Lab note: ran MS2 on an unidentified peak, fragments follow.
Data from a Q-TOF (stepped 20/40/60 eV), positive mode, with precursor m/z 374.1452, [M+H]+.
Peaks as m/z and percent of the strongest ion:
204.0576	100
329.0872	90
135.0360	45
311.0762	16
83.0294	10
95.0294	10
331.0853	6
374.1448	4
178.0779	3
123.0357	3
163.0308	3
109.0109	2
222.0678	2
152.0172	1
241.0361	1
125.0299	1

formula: C18H20FN5OS
smiles: Cc1nc(C(=O)NCC(c2cccs2)N(C)C)nn1-c1ccc(F)cc1
